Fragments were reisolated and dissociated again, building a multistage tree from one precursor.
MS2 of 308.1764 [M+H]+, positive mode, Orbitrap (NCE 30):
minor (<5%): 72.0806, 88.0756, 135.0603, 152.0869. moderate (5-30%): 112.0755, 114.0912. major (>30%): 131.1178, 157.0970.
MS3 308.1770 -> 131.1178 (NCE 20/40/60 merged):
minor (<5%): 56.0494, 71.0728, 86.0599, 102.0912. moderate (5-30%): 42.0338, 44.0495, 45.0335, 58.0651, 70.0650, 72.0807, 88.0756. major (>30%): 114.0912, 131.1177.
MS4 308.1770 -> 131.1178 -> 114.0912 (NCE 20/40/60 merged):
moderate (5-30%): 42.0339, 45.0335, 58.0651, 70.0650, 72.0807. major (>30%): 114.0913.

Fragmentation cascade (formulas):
C16H23FN3O2+ -(C10H8FNO)-> C6H15N2O+ -(H3N)-> C6H12NO+
Question: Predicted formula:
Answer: C16H22FN3O2
Question: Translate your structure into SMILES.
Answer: CN1CCOC(CNC(=O)NC2CC2c2cccc(F)c2)C1
